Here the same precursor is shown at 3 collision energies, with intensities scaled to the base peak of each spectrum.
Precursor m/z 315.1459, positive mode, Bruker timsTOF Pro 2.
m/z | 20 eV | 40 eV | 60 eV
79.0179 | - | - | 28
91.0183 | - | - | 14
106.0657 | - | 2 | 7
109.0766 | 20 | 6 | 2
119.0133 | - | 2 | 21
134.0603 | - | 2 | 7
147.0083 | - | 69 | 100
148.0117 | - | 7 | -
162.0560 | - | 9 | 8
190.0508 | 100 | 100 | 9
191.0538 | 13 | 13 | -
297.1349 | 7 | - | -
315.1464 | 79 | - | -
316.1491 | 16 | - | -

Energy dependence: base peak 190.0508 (C10H8NO3+) at low CE -> 147.0083 (C8H3O3+) at high CE.
{"adduct": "[M+H]+", "fragments": "190.0508 C10H8NO3+, 147.0083 C8H3O3+, 119.0133 C7H3O2+, 109.0766 C6H9N2+, 91.0183 C6H3O+", "formula": "C16H18N4O3", "name": "N-[2-(1-methyl-1H-pyrazol-3-yl)ethyl]-5-oxo-2,3,4,5-tetrahydro-1,4-benzoxazepine-7-carboxamide", "smiles": "Cn1ccc(CCNC(=O)c2ccc3c(c2)C(=O)NCCO3)n1"}
